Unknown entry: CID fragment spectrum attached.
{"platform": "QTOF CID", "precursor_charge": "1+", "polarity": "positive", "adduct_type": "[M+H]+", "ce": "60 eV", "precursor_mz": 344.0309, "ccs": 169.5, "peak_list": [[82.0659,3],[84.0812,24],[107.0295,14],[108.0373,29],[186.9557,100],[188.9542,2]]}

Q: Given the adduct [M+H]+, what is the neutral mass? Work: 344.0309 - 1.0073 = 343.0236 Da.
The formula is C14H15BrFNO3 (+4.9 ppm, RDBE 7).
How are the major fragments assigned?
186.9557 C7H5BrF+, loss of C7H11NO3
108.0373 C7H5F+, loss of C7H11BrNO3
107.0295 C7H4F+, loss of C7H12BrNO3
84.0812 C5H10N+, loss of C9H6BrFO3
Substructures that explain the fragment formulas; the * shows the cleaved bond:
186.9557 *Cc1ccc(F)c(Br)c1
108.0373 *Cc1ccc(F)c(*)c1
107.0295 *Cc1ccc(F)c(*)c1
84.0812 *N1CCC(*)(C)C1
Everything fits 1-[2-(3-bromo-4-fluorophenyl)acetyl]-3-methylpyrrolidine-3-carboxylic acid, C14H15BrFNO3, SMILES CC1(C(=O)O)CCN(C(=O)Cc2ccc(F)c(Br)c2)C1.
